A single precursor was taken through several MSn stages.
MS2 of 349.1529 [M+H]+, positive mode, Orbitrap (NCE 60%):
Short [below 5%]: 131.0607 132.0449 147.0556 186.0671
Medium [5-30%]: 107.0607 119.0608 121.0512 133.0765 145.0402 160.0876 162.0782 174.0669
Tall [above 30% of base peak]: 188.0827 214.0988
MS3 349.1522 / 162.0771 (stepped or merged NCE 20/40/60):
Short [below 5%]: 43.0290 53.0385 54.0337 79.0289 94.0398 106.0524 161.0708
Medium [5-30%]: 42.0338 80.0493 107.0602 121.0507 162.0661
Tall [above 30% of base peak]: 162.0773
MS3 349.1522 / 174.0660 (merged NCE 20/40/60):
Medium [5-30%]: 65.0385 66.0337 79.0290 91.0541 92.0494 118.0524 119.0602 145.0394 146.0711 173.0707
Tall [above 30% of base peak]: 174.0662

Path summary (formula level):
C17H17N8O+, minus C10H9N3O gives C7H8N5+
C17H17N8O+, minus C8H9N5 gives C9H8N3O+
1. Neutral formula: C17H16N8O
2. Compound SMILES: c1coc(-c2ccc(N3CCN(c4ccc5nncn5n4)CC3)nn2)c1
